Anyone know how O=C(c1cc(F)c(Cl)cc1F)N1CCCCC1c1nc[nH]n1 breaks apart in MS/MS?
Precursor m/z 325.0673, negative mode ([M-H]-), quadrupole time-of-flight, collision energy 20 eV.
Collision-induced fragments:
30-100%: m/z 279.0548, 305.0617
5-30%: m/z 151.9923
0-5%: m/z 250.0040, 277.0677, 278.0535
